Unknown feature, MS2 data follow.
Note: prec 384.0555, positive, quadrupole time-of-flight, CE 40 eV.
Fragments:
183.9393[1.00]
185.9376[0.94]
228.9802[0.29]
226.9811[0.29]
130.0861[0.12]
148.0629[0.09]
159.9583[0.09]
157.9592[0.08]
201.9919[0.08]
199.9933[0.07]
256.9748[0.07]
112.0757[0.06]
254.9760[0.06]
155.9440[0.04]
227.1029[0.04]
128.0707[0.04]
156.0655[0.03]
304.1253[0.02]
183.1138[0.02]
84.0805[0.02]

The [M+H]+ assignment implies a neutral mass of 384.0555 - 1.0073 = 383.0482 Da.
Allowing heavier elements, C15H18BrN3O4 fits at +0.4 ppm (RDBE 8).
Major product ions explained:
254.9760 C9H8BrN2O2+, loss of C6H11NO2
226.9811 C8H8BrN2O+, loss of C7H11NO3
183.9393 C6H3BrNO+, loss of C9H16N2O3
157.9592 C5H5BrN+, loss of C10H14N2O4
148.0629 C8H8N2O+, loss of C7H11BrNO3
130.0861 C6H12NO2+, loss of C9H7BrN2O2
112.0757 C6H10NO+, loss of C9H9BrN2O3
Fragments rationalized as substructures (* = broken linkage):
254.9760 *C(=O)CN(C)C(=O)c1ccncc1Br
226.9811 *CN(C)C(=O)c1ccncc1Br
183.9393 *C(=O)c1ccncc1Br
157.9592 *c1ccncc1Br
Formula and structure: C15H18BrN3O4; CN(CC(=O)N1CCC(C(=O)O)CC1)C(=O)c1ccncc1Br
